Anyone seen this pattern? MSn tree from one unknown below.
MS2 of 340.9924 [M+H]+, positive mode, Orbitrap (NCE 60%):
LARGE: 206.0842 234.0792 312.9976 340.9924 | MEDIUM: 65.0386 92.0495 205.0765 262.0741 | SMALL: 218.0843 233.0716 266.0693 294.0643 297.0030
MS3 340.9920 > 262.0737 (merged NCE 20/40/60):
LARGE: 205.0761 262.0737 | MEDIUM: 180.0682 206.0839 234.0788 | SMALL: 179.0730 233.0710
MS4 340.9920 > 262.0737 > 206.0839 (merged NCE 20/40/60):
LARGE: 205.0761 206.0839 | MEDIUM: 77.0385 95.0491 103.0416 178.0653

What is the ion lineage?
C16H10BrN2O2+ -(Br)-> C16H10N2O2+ -(C2O2)-> C14H10N2+
Q: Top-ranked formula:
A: C16H9BrN2O2
Q: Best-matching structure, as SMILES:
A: O=c1oc2ccc(Br)cc2cc1-c1nc2ccccc2[nH]1
